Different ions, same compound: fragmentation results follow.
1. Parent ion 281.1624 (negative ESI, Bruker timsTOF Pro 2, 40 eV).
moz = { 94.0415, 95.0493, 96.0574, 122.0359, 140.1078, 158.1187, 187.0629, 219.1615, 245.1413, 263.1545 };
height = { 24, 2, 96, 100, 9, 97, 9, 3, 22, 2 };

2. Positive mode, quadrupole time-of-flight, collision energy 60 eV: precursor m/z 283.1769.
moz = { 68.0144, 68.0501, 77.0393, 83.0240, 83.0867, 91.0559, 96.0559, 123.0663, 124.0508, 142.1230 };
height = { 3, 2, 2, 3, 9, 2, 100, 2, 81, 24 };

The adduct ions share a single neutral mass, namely 282.1697 from 281.1624 as [M-H]-; 282.1696 from 283.1769 as [M+H]+.
{"formula": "C13H22N4O3", "fragments": "from the [M+H]+ precursor, 142.1230 C8H16NO+; 124.0508 C5H6N3O+; 96.0559 C4H6N3+; 83.0867 C6H11+; 68.0144 C3H2NO+", "smiles": "Cc1n[nH]c(CC(=O)NCC(CC(=O)O)CC(C)C)n1"}
